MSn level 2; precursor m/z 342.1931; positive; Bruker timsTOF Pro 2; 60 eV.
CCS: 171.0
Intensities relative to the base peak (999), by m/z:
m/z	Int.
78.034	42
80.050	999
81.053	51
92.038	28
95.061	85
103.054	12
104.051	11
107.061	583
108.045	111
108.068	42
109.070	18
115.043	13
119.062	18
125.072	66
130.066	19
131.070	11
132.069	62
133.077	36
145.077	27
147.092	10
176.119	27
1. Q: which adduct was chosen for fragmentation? [M+H]+
2. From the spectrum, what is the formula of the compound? C18H23N5O2
3. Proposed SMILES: CC(=O)NCc1cc(OC2CCN(Cc3ccnc(N)c3)C2)ccn1
